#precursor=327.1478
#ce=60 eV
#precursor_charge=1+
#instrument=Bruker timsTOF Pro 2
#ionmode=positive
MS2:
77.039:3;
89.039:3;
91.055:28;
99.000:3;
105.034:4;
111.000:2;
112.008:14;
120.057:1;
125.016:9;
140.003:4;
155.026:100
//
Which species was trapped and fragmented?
[M+H]+
Calc. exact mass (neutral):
326.1397
Elemental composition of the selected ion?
C16H24ClN2O3+
Assign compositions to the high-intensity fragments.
155.026 C8H8ClO+; 112.008 C6H5Cl+; 91.055 C7H7+
Identify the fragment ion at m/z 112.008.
C6H5Cl+
Neutral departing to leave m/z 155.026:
C8H16N2O2
Informative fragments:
125.016 = chlorobenzyl, 91.055 = benzyl/tropylium, 77.039 = phenyl
Which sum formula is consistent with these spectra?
C16H23ClN2O3
Note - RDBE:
6
Which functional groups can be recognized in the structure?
amide, methoxy, tertiary amine, benzene ring, pyrrolidine, aryl chloride
Assigned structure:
CNC(=O)C1(COC)CCCN1Cc1ccc(OC)cc1Cl
